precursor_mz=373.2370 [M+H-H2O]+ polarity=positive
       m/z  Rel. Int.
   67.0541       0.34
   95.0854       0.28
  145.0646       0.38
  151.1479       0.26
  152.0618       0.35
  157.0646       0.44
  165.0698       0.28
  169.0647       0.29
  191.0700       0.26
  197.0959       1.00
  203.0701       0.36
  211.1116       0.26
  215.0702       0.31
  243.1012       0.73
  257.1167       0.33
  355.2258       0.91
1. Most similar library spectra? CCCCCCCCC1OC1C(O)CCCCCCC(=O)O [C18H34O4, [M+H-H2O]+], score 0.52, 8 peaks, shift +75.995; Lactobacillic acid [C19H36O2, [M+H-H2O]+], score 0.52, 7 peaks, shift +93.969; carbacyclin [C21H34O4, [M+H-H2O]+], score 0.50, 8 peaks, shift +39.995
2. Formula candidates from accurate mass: C23H34O5 (-0.9 ppm), C17H35N4O4P (+1.8 ppm), C14H28F2N10O (-3.3 ppm); 17 CHNOPSFCl formulas within 5 ppm
3. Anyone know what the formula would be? C23H34O5
4. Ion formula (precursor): C23H33O4+
5. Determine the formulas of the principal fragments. 355.2258 C23H31O3+, 243.1012 C15H15O3+, 203.0701 C12H11O3+, 197.0959 C14H13O+, 157.0646 C11H9O+, 152.0618 C12H8+, 145.0646 C10H9O+, 67.0541 C5H7+
6. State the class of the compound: Benzene and substituted derivatives / Phenoxyacetic acid derivatives
7. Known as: Treprostinil
8. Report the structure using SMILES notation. O(CC(=O)O)c1cccc2c1CC1CC(O)C(CCC(O)CCCCC)C1C2
9. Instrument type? Orbitrap ID-X, MSn scans merged into one pseudo-MS2
10. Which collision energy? merged NCE 15/20/40/60
